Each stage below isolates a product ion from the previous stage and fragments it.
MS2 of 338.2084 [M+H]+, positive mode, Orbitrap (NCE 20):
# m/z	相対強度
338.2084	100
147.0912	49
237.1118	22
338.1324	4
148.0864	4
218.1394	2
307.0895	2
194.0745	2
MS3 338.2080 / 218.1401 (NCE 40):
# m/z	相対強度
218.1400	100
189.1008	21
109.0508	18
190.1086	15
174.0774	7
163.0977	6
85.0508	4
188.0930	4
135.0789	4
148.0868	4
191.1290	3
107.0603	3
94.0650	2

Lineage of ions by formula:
C18H24N7+, minus C7H8N2 gives C11H16N5+
- Elemental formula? C18H23N7
- Please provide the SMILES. n1ccccc1N1CCN(c2c(CCC)c(C)nc3ncnn23)CC1
- Compound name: 1-{5-METHYL-6-PROPYL-[1,2,4]TRIAZOLO[1,5-A]PYRIMIDIN-7-YL}-4-(PYRIDIN-2-YL)PIPERAZINE
